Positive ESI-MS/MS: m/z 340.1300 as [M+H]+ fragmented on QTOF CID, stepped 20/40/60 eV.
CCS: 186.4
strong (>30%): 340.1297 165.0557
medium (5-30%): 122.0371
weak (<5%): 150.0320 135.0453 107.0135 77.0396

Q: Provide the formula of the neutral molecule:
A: C18H17N3O4
Q: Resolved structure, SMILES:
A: COc1ccc(C(=O)Nc2cccc(-c3nnc(C)o3)c2)c(OC)c1
Q: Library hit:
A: 2,4-dimethoxy-N-[3-(5-methyl-1,3,4-oxadiazol-2-yl)phenyl]benzamide
